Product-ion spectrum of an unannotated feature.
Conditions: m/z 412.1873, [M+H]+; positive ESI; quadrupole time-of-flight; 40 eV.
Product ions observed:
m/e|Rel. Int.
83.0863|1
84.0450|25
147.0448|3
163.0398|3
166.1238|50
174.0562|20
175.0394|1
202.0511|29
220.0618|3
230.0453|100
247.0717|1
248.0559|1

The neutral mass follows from [M+H]+ as 412.1873 - 1.0073 = 411.1800 Da.
10 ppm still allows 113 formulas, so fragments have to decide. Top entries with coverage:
C15H25N9O3S -0.2 ppm, 99%
C22H25N3O5 +1.5 ppm, 100%
C20H27F2N3O2S +2.0 ppm, 100%
Fragment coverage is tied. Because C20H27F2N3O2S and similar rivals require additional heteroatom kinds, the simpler C22H25N3O5 is chosen (+1.5 ppm; RDBE 12).
Fragment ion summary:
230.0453 C12H8NO4+, loss of C10H18N2O
202.0511 C11H8NO3+, loss of C11H18N2O2
174.0562 C10H8NO2+, loss of C12H18N2O3
166.1238 C10H16NO+, loss of C12H10N2O4
84.0450 C4H6NO+, loss of C18H20N2O4
Suggested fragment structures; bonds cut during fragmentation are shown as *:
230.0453 *C(=O)c1ncoc1-c1ccc2c(c1)OCCO2
202.0511 *c1ncoc1-c1ccc2c(c1)OCCO2
166.1238 *C1CC(=O)N(C2CCCCC2)C1
84.0450 *C1CC(=O)N(*)C1
Final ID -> O=C(NC1CC(=O)N(C2CCCCC2)C1)c1ncoc1-c1ccc2c(c1)OCCO2 | C22H25N3O5
